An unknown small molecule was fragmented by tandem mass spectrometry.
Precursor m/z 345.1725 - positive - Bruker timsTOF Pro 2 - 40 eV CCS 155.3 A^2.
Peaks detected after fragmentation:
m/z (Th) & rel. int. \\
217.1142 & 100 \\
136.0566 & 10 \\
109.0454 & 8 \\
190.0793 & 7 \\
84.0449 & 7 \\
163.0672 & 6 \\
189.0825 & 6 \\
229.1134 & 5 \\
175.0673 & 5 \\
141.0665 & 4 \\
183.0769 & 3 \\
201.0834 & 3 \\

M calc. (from [M+H]+): 345.1725 - 1.0073 = 344.1652 Da
Q: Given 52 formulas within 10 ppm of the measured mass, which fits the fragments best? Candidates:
C18H21FN4O2 +1.1 ppm, 98%
C11H18F2N10O +5.6 ppm, 96%
C13H24N6O3S +6.3 ppm, 91%
On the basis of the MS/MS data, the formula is C18H21FN4O2 (+1.1 ppm; 10 rings and double bonds).
Given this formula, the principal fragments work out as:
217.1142 C13H14FN2+, loss of C5H8N2O2
190.0793 C10H9FN3+, loss of C8H13NO2
163.0672 C9H8FN2+, loss of C9H14N2O2
109.0454 C7H6F+, loss of C11H16N4O2; fluorobenzyl
84.0449 C4H6NO+, loss of C14H16FN3O
So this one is 3-{2-[1-(3-fluorophenyl)-1H-imidazol-2-yl]-3,3-dimethylazetidine-1-carbonyl}azetidin-3-ol, C18H21FN4O2, with SMILES CC1(C)CN(C(=O)C2(O)CNC2)C1c1nccn1-c1cccc(F)c1.
